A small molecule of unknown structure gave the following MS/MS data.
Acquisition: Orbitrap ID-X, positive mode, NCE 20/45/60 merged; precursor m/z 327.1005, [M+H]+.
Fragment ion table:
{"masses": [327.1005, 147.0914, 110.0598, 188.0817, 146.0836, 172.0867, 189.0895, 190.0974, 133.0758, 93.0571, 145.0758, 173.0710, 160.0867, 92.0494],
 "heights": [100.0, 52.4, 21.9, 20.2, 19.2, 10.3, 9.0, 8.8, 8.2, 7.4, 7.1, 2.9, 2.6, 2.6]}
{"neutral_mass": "326.0934", "precursor_ion": "C17H16ClN4O+", "fragments": "188.0817 C10H10N3O+, 147.0914 C9H11N2+, 146.0836 C9H10N2+", "formula": "C17H15ClN4O", "rdbe": "12", "groups": "amide, benzene ring, pyridine, imidazole, aryl chloride", "smiles": "c1ccc(Cl)cc1C=NNC(=O)c1c(C)nc2ccc(C)cn12"}
